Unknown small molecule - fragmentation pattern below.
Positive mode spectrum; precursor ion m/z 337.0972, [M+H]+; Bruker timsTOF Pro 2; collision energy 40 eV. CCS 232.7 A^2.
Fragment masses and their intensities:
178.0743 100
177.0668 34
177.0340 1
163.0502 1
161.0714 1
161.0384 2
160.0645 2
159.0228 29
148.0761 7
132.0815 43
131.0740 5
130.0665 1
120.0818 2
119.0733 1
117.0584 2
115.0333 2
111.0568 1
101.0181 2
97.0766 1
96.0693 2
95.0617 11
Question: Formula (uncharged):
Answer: C14H16N4O4S
Question: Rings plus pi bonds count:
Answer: 9
Question: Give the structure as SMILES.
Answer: Cc1nc(S(=O)(=O)N2CCCc3ccc([N+](=O)[O-])cc32)cn1C
Question: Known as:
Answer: 1-[(1,2-dimethyl-1H-imidazol-4-yl)sulfonyl]-7-nitro-1,2,3,4-tetrahydroquinoline
